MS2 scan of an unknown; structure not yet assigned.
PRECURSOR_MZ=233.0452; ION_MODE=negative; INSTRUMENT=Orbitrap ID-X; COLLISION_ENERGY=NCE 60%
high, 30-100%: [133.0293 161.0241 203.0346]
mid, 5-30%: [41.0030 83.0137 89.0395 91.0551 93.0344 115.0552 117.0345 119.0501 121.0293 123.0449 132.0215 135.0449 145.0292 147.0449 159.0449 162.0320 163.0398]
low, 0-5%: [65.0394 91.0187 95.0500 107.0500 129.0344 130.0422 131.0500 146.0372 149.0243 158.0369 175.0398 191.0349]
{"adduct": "[M-H]-", "neutral_mass": "234.0528", "precursor_ion": "C12H9O5-", "fragments": "203.0346 C11H7O4-; 162.0320 C9H6O3-; 161.0241 C9H5O3-; 135.0449 C8H7O2-; 133.0293 C8H5O2-", "neutral_losses": "CH2O (formaldehyde) to 203.0346", "formula": "C12H10O5", "rdbe": "8", "class": "Phenylpropanoids and polyketides > Coumarins and derivatives > Hydroxycoumarins", "groups": "ketone; phenol; alcohol; benzene ring", "smiles": "CC(=O)c1cc2c(CO)cc(O)cc2oc1=O", "name": "Armillarisin A"}
